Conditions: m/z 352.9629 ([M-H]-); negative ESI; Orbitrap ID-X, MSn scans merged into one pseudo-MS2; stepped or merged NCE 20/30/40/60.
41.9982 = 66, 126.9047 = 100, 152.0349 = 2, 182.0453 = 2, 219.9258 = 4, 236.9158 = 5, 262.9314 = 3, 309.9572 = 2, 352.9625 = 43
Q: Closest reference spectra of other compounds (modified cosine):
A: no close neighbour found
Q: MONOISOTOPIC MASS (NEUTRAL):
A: 353.9713
Q: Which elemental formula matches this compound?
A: C9H11IN2O5
Q: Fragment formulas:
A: 236.9158 C4H2IN2O2-, 126.9047 I-, 41.9982 CNO-
Q: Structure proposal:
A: O=c1[nH]c(=O)n(C2CC(O)C(CO)O2)cc1I
Q: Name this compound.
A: idoxuridine
